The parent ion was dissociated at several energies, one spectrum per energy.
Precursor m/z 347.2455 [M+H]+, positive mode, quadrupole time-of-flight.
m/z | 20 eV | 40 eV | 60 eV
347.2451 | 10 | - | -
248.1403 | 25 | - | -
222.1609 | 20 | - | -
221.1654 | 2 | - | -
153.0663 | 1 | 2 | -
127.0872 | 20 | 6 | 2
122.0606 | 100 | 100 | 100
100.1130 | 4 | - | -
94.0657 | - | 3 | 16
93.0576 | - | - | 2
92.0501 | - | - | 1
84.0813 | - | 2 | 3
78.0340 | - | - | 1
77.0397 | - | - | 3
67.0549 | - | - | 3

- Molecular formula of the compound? C19H30N4O2
- Putative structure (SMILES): Cc1ccc(C(=O)N2CCC(NC(=O)NC3CCCCC3)CC2)n1C
